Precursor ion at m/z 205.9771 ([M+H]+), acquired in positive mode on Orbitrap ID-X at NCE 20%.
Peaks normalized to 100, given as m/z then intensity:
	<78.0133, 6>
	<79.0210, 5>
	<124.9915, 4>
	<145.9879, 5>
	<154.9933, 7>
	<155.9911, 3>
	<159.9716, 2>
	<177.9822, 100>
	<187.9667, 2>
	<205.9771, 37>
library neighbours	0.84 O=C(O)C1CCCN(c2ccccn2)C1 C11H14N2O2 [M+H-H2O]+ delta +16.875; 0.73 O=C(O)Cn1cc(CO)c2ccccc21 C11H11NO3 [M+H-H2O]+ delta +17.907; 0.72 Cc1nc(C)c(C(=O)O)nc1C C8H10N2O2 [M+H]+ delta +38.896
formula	C7H5Cl2NO2
neutral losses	CO (carbon monoxide) to 177.9822
smiles	O=C(O)Cc1ncc(Cl)cc1Cl
